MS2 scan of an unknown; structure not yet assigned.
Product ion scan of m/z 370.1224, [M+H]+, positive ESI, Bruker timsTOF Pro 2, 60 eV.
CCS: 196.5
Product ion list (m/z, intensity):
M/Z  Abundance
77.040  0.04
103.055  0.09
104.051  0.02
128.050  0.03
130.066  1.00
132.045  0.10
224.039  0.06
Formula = C19H19N3O3S
Smiles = O=C(NCc1cc2ccccc2[nH]1)c1ccc(N2CCCS2(=O)=O)cc1
